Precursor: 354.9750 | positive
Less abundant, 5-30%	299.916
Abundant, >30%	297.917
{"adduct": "[M+H]+", "formula": "C13H11BrN2O3S", "fragments": "297.917 C10H5BrNO3S+", "rdbe": "9", "smiles": "O=C(Nc1sccc1C(=O)NC1CC1)c1ccc(Br)o1", "name": "5-bromo-N-[3-(cyclopropylcarbamoyl)thiophen-2-yl]furan-2-carboxamide", "instrument": "Bruker timsTOF Pro 2", "collision_energy": "20 eV", "ccs": "172.2"}
